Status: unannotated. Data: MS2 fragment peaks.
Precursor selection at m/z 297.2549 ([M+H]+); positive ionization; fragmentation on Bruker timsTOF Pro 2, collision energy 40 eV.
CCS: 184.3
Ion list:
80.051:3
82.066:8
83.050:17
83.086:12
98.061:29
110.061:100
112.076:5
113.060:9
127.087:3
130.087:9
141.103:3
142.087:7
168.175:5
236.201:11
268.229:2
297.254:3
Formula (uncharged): C17H32N2O2
Structure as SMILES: COCC1(C(=O)NC2CC(C)(C)CC(C)(C)C2)CCNC1
